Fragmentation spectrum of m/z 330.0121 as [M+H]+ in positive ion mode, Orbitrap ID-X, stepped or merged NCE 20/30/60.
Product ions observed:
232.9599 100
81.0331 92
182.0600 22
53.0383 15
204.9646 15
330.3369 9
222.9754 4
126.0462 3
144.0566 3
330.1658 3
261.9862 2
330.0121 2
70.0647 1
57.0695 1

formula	C16H12BrNO2
smiles	O=C(NCc1ccco1)c1cccc2c(Br)cccc12
name	5-bromo-N-(2-furylmethyl)-1-naphthamide
